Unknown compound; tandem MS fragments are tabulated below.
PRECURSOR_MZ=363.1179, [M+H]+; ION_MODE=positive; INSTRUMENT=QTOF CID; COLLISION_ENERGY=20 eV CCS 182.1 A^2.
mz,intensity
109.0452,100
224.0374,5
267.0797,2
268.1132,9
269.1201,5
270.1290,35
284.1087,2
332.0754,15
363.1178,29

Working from [M+H]+: M = 363.1179 - 1.0073 = 362.1106 Da.
Taking C18H19FN2O3S from the 119 candidates at 10 ppm (+1.6 ppm error, RDBE 10).
Product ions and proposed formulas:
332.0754 C17H15FNO3S+, loss of methylamine (CH5N)
224.0374 C10H10NO3S+, loss of C8H10FN
109.0452 C7H6F+, loss of C11H14N2O3S; fluorobenzyl
Substructures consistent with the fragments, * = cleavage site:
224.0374 *S(=O)(=O)c1ccc(N2CCCC2=O)cc1
109.0452 *Cc1ccccc1F
Solution: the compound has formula C18H19FN2O3S and SMILES CN(Cc1ccccc1F)S(=O)(=O)c1ccc(N2CCCC2=O)cc1.
